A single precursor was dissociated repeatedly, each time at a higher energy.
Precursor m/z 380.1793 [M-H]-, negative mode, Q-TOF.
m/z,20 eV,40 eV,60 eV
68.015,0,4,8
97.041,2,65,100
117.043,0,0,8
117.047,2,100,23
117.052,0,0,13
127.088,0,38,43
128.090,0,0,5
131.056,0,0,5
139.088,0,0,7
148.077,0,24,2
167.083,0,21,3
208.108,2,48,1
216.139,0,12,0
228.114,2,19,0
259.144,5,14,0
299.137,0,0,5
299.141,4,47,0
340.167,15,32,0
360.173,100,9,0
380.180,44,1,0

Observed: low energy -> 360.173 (C19H23FN3O3-) base peak; high energy -> 97.041 (C4H5N2O-) base peak.
{"fragments": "360.173 C19H23FN3O3-, 340.167 C19H22N3O3-, 259.144 C15H19N2O2-, 216.139 C14H18NO-, 208.108 C10H14N3O2-, 167.083 C8H11N2O2-, 148.077 C9H10NO-, 127.088 C6H11N2O-", "formula": "C19H25F2N3O3", "smiles": "O=C(CNC(=O)C1CCN(C(=O)CCc2ccccc2)CC1)NCC(F)F"}
